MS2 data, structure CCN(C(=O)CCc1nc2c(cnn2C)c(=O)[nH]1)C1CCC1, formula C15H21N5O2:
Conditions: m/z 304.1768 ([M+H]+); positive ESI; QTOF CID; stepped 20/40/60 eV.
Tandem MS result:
Dominant at m/z 177.0778 [C8H9N4O+] 205.0728 [C9H9N4O2+].
Intermediate at m/z 100.1123 [C6H14N+] 124.0510 136.0510 159.0673 [C8H7N4+].
Minor at m/z 133.0522 [C6H5N4+] 304.1764 [C15H22N5O2+].
Collision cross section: 172.3
